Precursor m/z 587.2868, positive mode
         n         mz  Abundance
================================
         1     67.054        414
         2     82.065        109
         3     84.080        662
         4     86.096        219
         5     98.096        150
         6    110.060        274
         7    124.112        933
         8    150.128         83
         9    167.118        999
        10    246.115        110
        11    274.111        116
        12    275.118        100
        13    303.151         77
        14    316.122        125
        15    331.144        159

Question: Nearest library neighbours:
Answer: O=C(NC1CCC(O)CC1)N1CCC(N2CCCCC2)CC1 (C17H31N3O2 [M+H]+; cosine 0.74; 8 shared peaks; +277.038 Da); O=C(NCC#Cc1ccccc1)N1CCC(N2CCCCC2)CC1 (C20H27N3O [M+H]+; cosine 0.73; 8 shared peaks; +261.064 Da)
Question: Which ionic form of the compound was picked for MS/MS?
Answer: [M+H]+
Question: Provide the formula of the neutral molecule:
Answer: C33H38N4O6
Question: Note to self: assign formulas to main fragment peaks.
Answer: 167.118 C9H15N2O+; 124.112 C8H14N+; 110.060 C6H8NO+; 84.080 C5H10N+; 67.054 C5H7+
Question: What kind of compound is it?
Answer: Camptothecins
Question: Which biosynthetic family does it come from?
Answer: Alkaloids; Tryptophan alkaloids
Question: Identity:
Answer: irinotecan
Question: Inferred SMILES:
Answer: CCc1c2c(nc3ccc(OC(=O)N4CCC(N5CCCCC5)CC4)cc13)-c1cc3c(c(=O)n1C2)COC(=O)C3(O)CC
Question: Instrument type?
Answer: Orbitrap ID-X
Question: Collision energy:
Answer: NCE 60%
